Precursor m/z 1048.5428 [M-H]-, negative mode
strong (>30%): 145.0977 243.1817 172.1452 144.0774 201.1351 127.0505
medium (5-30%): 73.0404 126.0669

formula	C46H75N13O15
smiles	C(CN)CCC(NC(=O)C(C)NC(=O)C(C)NC(=O)C(NC(=O)C(CCCCN)NC(=O)C(CO)NC(=O)C(Cc1ccccc1)NC(=O)C(CCC(N)=O)NC(=O)C(C)NC(=O)CNC(C)=O)C(C)O)C(=O)O
instrument	Orbitrap ID-X
collision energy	60% (normalized)
